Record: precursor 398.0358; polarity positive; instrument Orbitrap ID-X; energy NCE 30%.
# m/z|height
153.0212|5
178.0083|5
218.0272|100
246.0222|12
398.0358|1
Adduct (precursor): [M+H]+
Based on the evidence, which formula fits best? C19H12ClN3O3S
Main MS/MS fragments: 218.0272 C11H8NO2S+, 153.0212 C7H6ClN2+
Groups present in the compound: benzene ring, thiazole, aryl chloride
Canonical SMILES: Clc1ccccc1-c1noc(Cc2nc(-c3ccc4c(c3)OCO4)cs2)n1
